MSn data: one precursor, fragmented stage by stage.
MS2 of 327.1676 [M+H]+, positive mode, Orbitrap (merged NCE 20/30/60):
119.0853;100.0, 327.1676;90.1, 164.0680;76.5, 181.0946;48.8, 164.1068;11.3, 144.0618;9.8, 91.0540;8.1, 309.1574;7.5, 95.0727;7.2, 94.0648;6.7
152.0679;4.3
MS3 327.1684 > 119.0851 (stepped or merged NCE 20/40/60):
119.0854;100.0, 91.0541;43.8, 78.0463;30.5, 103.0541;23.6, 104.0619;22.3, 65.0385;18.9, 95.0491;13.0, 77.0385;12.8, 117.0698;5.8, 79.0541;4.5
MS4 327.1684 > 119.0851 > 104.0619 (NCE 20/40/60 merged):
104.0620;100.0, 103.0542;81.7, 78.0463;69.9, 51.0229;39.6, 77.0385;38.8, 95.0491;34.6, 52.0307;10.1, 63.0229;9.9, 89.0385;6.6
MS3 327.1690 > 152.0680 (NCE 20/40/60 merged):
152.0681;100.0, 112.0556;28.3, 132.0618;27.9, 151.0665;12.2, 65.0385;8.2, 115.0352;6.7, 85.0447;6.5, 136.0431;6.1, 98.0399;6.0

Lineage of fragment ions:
C17H22F3N2O+ -(C8H11F3N2O)-> C9H11+ -(CH3)-> C8H8+
C17H22F3N2O+ -(C11H13NO)-> C6H9F3N+
Formula: C17H21F3N2O
Name: rac-2-(3-ethylphenyl)-N-{[(1R,5S)-5-(trifluoromethyl)-3-azabicyclo[3.1.0]hexan-1-yl]methyl}acetamide
Smiles: CCc1cccc(CC(=O)NCC23CNCC2(C(F)(F)F)C3)c1
